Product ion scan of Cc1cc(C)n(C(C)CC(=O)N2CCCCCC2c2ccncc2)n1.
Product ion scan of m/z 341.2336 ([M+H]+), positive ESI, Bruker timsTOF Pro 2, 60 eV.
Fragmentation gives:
30-100%: 93.0578	97.0772	106.0661	118.0658	132.0816
5-30%: 80.0501	84.0817	98.0973	117.0580	123.0923	130.0658	160.1126	176.1312	203.1189
Ion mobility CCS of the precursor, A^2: 185.5
